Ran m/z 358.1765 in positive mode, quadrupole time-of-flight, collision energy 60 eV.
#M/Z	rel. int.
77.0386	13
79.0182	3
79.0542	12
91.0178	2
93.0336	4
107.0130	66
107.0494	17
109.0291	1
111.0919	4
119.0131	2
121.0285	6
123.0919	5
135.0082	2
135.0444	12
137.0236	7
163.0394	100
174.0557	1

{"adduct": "[M+H]+", "candidate_formulas": "C19H23N3O4 (+1.0 ppm), C17H20FN7O (-5.9 ppm), C14H21F2N7O2 (-9.1 ppm); 55 CHNOPSFCl formulas within 10 ppm", "formula": "C19H23N3O4", "smiles": "n1(C)nc(C)c(C2OCCC2NC(=O)c2cccc3c2OCCO3)c1C", "name": "N-[(2R,3S)-2-(1,3,5-trimethyl-1H-pyrazol-4-yl)oxolan-3-yl]-2,3-dihydro-1,4-benzodioxine-5-carboxamide"}
